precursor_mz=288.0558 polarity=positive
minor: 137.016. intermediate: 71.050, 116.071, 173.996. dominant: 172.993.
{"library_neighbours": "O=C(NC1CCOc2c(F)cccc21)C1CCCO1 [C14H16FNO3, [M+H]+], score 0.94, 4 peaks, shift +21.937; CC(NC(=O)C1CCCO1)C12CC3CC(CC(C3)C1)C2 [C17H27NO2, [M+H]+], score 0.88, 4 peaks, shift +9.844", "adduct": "[M+H]+", "candidate_formulas": "C13H15Cl2NO2 (+1.9 ppm), C9H7F6N3O (-2.8 ppm), C8H14FNO7S (+3.6 ppm), C8H17NO6S2 (-4.2 ppm), C10H19Cl2NO2S (-9.9 ppm); 43 CHNOPSFCl formulas within 10 ppm", "formula": "C13H15Cl2NO2", "precursor_ion": "C13H16Cl2NO2+", "groups": "amide; benzene ring; aryl chloride", "smiles": "CC(NC(=O)C1CCCO1)c1ccc(Cl)c(Cl)c1", "instrument": "Bruker timsTOF Pro 2", "collision_energy": "20 eV", "ccs": "166.0"}
